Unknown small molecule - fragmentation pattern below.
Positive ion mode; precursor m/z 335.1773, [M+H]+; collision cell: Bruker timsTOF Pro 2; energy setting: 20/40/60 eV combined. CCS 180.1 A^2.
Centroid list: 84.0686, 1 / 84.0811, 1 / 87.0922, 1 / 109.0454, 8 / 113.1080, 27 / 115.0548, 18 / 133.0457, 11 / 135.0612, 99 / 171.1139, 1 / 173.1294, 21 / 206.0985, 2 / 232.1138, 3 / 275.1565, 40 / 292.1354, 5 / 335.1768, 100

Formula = C18H23FN2O3
Smiles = CC(CC(=O)O)N1CCN(C(=O)C2CCc3cc(F)ccc32)CC1
